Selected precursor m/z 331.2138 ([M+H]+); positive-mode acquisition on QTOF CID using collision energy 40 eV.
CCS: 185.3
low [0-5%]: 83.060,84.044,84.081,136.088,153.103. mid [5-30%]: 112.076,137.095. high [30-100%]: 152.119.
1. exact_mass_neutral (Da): 330.2056
2. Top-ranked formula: C18H26N4O2
3. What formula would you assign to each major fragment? 153.103 C8H13N2O+, 152.119 C8H14N3+, 137.095 C9H13O+, 112.076 C6H10NO+, 84.081 C5H10N+
4. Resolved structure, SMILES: Cc1cc(NC(=O)C2CCN(C(=O)C3CC3)CC2)nc(C(C)C)n1
